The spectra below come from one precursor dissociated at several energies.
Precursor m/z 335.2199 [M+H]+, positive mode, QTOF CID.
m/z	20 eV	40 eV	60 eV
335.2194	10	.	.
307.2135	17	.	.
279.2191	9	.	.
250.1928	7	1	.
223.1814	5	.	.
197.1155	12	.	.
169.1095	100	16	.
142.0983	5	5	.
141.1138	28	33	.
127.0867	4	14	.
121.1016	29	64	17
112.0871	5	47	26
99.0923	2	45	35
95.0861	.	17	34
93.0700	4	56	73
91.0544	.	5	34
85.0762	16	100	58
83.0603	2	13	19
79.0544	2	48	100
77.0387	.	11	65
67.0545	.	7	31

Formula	C16H26N6O2
Smiles	O=C(CCC1CCCCC1)N1CCN(C(=O)Cn2cnnn2)CC1
